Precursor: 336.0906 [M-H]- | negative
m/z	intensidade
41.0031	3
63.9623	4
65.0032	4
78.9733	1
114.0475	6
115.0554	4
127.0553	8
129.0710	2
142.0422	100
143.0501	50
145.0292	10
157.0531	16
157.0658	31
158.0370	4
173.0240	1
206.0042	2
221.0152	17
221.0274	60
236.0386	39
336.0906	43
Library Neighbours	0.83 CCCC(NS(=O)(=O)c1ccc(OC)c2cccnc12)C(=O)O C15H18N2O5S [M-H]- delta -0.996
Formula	C16H19NO5S
Smiles	COc1ccc(S(=O)(=O)NC(C(=O)O)C(C)C)c2ccccc12
Name	(2R)-2-(4-methoxynaphthalene-1-sulfonamido)-3-methylbutanoic acid
Instrument	Orbitrap ID-X, MSn scans merged into one pseudo-MS2
Collision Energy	stepped or merged NCE 20/30/40/60
